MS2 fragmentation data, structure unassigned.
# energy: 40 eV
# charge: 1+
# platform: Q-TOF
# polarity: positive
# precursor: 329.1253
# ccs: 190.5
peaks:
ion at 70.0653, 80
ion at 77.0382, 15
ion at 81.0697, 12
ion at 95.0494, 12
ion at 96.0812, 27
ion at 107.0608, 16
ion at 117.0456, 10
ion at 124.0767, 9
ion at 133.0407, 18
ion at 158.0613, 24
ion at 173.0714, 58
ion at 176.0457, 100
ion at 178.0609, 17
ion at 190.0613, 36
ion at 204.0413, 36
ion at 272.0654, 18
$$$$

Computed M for [M+H]+: 329.1253 - 1.0073 = 328.1180
Mass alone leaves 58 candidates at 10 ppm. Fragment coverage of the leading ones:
C14H21N2O5P -2.4 ppm, 96%
C16H16N4O4 +2.6 ppm, 100%
C11H17ClN8O2 +5.3 ppm, 100%
C16H16F4N2O -5.6 ppm, 96%
C10H17N8O3P +5.8 ppm, 100%
Result: C16H16N4O4 (+2.6 ppm, RDBE 11). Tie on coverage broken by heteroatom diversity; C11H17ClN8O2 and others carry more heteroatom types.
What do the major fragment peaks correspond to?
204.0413 C9H6N3O3+, loss of C7H11NO
190.0613 C9H8N3O2+, loss of C7H9NO2
176.0457 C8H6N3O2+, loss of C8H11NO2
173.0714 C10H9N2O+, loss of C6H8N2O3
70.0653 C4H8N+, loss of C12H9N3O4; pyrrolinium (proline/pyrrolidine immonium)
Structural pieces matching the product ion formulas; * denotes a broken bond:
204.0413 *C(=O)Nc1ccc(-c2noc(=O)[nH]2)cc1
176.0457 *Nc1ccc(-c2noc(=O)[nH]2)cc1
70.0653 *CN(*)C1CC1
Spectrum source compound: O=C(Nc1ccc(-c2noc(=O)[nH]2)cc1)C1CC(=O)N(C2CC2)C1, C16H16N4O4.
